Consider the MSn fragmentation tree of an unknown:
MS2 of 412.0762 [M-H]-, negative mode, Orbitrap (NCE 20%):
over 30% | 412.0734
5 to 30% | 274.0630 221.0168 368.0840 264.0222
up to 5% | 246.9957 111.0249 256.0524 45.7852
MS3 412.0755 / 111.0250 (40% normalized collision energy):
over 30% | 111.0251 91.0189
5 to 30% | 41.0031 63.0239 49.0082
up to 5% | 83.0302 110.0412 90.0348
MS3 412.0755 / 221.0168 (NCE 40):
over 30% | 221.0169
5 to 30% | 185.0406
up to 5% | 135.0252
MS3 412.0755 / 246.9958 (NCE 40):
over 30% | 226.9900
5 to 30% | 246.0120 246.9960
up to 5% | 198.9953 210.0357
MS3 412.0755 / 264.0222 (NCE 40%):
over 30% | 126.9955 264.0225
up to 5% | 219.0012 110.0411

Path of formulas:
C22H16ClFNO4-, minus C16H12ClNO3 gives C6H4FO-
C22H16ClFNO4-, minus C6H9FO3 gives C16H7ClNO-
Q: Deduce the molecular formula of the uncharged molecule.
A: C22H17ClFNO4
Q: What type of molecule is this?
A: Benzene and substituted derivatives / Benzoic acids and derivatives
Q: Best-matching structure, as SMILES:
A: CC(NC(=O)c1cc(Cl)ccc1Oc1ccc(F)cc1)c1ccc(C(=O)O)cc1
